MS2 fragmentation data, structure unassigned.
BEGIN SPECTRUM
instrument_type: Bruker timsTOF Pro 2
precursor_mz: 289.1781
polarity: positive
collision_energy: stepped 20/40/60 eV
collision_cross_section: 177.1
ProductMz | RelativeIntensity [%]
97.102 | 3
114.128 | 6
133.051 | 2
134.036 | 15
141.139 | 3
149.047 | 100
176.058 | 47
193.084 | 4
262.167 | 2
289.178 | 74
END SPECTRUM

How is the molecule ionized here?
[M+H]+
Formula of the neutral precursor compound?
C14H20N6O
Structure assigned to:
rac-1-methyl-N-[(1R,2R)-2-(2-methylpropyl)cyclopropyl]-5-(4H-1,2,4-triazol-4-yl)-1H-pyrazole-4-carboxamide
Structural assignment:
CC(C)CC1CC1NC(=O)c1cnn(C)c1-n1cnnc1
